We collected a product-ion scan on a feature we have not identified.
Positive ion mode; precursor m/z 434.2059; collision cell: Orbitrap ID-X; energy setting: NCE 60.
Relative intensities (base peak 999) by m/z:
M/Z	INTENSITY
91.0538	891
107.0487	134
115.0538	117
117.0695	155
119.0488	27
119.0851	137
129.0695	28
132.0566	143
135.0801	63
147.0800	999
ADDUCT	[M+H]+
FORMULA	C25H27N3O4
NAME	3-[5-(3-METHOXYPHENYL)-1,2,4-OXADIAZOL-3-YL]-1-[1-(4-METHOXYPHENYL)CYCLOPROPANECARBONYL]PIPERIDINE
SMILES	COc1ccc(C2(C(=O)N3CCCC(c4noc(-c5cccc(OC)c5)n4)C3)CC2)cc1
